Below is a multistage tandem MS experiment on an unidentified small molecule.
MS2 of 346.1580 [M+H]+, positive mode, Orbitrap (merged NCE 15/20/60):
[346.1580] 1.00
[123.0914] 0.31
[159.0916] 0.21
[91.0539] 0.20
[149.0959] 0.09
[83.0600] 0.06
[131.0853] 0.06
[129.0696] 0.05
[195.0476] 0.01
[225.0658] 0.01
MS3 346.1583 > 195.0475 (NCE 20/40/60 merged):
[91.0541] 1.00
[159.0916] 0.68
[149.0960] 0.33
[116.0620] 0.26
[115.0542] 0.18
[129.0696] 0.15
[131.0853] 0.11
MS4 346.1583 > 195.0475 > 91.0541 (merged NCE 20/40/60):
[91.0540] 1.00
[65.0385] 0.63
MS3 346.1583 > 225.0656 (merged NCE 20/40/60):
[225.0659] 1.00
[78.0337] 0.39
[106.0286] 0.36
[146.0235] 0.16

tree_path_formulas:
C18H24N3O2S+ -(C8H13N3)-> C10H11O2S+ -(C3H4O2S)-> C7H7+
1. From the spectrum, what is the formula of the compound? C18H23N3O2S
2. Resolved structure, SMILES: Cc1nccn1CC1CN(S(=O)(=O)c2ccc3c(c2)CCCC3)C1
3. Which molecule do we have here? 2-methyl-1-{[1-(5,6,7,8-tetrahydronaphthalene-2-sulfonyl)azetidin-3-yl]methyl}-1H-imidazole
